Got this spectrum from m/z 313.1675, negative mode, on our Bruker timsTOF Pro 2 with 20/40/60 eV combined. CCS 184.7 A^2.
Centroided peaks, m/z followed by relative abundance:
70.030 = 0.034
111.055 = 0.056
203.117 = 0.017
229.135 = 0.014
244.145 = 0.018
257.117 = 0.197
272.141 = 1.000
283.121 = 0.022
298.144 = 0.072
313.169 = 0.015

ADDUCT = [M-H]-
FORMULA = C17H22N4O2
SMILES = Cc1noc(C)c1NC(=O)NCC1CCN(c2ccccc2)C1
